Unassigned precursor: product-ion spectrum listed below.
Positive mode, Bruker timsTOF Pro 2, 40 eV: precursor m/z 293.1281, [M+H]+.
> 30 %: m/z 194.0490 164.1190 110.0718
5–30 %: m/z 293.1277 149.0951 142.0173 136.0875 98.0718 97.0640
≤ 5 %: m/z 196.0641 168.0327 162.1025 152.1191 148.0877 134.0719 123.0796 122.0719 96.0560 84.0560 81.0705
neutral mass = 292.1203
fragments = 194.0490 C9H9ClN3+, 164.1190 C9H14N3+, 142.0173 C5H5ClN3+, 136.0875 C7H10N3+, 110.0718 C5H8N3+
formula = C13H17ClN6
groups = aniline nitrogen; piperidine; pyrimidine; aryl chloride
smiles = Cn1cnnc1CC1CCN(c2ncc(Cl)cn2)CC1
